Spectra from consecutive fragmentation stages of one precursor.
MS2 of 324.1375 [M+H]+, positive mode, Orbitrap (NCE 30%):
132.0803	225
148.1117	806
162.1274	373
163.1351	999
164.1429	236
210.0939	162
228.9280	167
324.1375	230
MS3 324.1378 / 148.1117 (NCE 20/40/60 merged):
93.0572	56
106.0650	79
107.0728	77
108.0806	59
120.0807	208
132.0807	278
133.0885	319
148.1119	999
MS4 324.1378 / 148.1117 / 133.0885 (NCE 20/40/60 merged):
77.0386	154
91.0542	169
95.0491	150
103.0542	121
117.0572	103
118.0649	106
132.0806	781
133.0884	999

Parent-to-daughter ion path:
C15H22N3O3S+, minus C5H8N2O3S gives C10H14N+, minus CH3 gives C9H11N+
Q: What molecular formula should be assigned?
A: C15H21N3O3S
Q: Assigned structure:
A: Cc1onc(N)c1S(=O)(=O)N(C)c1ccc(C(C)(C)C)cc1
